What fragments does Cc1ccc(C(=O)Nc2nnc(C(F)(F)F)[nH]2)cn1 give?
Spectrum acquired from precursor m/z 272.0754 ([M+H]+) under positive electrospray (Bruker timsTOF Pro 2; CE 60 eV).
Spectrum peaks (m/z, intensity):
93.0573(100)
92.0495(59)
94.0650(59)
159.0117(39)
78.0342(31)
91.0103(19)
119.0606(16)
65.0385(11)
162.0668(10)
69.0084(10)
117.0445(5)
90.0331(4)
179.0177(4)
77.0385(3)
66.0463(3)
145.0402(3)
120.0442(3)
147.0558(3)
118.0525(3)
67.0540(2)
